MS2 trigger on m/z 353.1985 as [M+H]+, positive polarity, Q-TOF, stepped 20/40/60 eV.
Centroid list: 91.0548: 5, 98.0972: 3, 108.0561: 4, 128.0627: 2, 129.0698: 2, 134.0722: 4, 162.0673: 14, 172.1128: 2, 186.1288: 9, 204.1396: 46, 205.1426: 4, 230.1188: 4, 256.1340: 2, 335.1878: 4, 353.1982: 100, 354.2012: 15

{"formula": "C20H24N4O2", "smiles": "Cn1cc(-c2cc(CN3CCCC(CO)(c4ccccc4)C3)on2)cn1"}
